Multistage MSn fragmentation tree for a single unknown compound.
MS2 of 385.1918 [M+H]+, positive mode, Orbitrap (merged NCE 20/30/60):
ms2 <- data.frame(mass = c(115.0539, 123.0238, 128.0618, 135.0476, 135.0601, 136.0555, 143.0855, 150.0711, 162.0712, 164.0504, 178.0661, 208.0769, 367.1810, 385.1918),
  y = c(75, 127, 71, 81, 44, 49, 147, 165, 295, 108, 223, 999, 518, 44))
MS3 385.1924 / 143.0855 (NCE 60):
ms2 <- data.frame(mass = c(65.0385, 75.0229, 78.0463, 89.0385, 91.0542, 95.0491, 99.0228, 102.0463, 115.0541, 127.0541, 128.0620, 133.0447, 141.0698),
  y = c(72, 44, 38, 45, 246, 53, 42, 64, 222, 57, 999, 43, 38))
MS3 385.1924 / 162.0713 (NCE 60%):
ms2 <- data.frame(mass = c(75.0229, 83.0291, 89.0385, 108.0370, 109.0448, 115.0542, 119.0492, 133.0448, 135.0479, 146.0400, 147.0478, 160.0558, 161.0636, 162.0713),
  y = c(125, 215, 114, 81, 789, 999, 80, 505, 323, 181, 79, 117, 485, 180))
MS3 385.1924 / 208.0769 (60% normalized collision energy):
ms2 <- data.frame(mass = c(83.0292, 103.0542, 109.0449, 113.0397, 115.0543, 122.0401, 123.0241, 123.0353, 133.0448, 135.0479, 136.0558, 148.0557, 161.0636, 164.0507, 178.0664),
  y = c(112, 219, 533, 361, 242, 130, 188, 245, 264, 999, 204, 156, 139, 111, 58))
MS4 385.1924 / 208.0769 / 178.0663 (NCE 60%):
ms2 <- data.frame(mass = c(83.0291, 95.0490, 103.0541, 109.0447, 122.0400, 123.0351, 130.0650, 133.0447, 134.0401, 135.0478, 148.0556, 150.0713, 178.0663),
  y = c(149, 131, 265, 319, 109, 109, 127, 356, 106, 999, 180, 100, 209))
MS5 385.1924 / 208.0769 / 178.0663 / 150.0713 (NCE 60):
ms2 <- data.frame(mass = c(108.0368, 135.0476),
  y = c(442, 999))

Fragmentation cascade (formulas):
C22H26FN2O3+, minus C11H15FN2O3 gives C11H11+
C22H26FN2O3+, minus C12H17NO3 gives C10H9FN+
C22H26FN2O3+, minus C11H15NO gives C11H11FNO2+, minus CH2O gives C10H9FNO+, minus CO gives C9H9FN+
Which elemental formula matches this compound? C22H25FN2O3. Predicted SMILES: C(=O)(NCC1(C(O)c2ccccc2)CC1)c1cc(F)ccc1N1CCOCC1.
